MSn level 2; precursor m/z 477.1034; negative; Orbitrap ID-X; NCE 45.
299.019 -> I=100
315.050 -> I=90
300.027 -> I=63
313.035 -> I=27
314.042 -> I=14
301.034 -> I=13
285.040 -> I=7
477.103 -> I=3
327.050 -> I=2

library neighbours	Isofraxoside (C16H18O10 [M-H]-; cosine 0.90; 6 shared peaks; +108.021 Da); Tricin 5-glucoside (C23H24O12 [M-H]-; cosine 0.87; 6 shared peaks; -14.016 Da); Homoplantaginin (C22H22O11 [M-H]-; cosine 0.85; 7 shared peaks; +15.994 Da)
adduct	[M-H]-
candidate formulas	C22H22O12 (-0.9 ppm), C23H27Cl2F3OS (-1.0 ppm), C12H24Cl2F4N6O5 (-3.1 ppm); 221 CHNOPSFCl formulas within 5 ppm
formula	C22H22O12
fragments	315.050 C16H11O7-; 300.027 C15H8O7-; 299.019 C15H7O7-
class	Flavonoids
name	Nepitrin
smiles	COc1c(OC2OC(CO)C(O)C(O)C2O)cc2oc(-c3ccc(O)c(O)c3)cc(=O)c2c1O
reported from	Salvia rosmarinus, Pentanema britannicum and others
